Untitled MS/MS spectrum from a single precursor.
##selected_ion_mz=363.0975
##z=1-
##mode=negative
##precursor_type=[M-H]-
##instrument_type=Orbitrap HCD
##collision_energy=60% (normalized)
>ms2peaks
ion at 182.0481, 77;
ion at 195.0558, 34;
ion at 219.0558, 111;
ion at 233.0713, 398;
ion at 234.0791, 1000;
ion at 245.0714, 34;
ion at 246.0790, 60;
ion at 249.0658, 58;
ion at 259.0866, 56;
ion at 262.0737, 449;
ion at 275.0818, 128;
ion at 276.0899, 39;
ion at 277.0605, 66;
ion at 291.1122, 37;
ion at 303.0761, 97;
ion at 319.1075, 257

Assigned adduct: [M-H]-. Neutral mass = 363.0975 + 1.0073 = 364.1048 Da.
Searched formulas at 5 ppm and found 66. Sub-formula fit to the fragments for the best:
C14H17N6O4P -0.3 ppm, 100%
C10H22F2N4O4S2 -0.8 ppm, 100%
C10H14F2N8O5 -2.0 ppm, 100%
C20H16N2O5 -3.1 ppm, 100%
Tied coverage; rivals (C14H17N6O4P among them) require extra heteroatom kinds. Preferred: C20H16N2O5, -3.1 ppm, RDBE 14.
Reading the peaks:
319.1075 C19H15N2O3-, loss of carbon dioxide (CO2)
303.0761 C18H11N2O3-, loss of C2H4O2
277.0605 C16H9N2O3-, loss of C4H6O2
275.0818 C17H11N2O2-, loss of C3H4O3
249.0658 C15H9N2O2-, loss of C5H6O3
233.0713 C15H9N2O-, loss of C5H6O4
219.0558 C14H7N2O-, loss of C6H8O4
Identify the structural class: Alkaloids and derivatives / Camptothecins
Reported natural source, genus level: Camptotheca
Final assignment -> 10-Hydroxycamptothecin, C20H16N2O5, c1cc2nc3c(cc2cc1O)Cn1c-3cc2c(c1=O)COC(=O)C2(O)CC
